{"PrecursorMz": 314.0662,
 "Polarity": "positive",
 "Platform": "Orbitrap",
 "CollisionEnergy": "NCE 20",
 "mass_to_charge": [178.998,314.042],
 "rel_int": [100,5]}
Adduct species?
[M+H]+
What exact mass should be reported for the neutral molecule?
313.0595
Molecular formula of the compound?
C17H15NOS2
Write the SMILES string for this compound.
Cc1ccccc1C(=O)NC(c1ccsc1)c1cccs1
